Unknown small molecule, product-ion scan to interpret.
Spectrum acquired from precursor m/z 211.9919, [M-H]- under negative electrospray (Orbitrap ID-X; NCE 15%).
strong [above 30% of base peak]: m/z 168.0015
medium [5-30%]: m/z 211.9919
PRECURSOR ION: C9H4ClFNO2-
FRAGMENTS: 168.0015 C8H4ClFN-
FORMULA: C9H5ClFNO2
GROUPS: carboxylic acid; benzene ring; indole; aryl fluoride; aryl chloride
SMILES: O=C(O)c1[nH]c2ccc(F)cc2c1Cl
